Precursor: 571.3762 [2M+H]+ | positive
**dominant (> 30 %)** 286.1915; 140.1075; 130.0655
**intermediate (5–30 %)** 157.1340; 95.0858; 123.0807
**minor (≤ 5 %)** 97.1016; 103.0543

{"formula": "C17H23N3O", "smiles": "CC(NCC1CCC(C(N)=O)CC1)c1cccc(C#N)c1", "instrument": "Bruker timsTOF Pro 2", "collision_energy": "20/40/60 eV combined", "ccs": "237.6"}
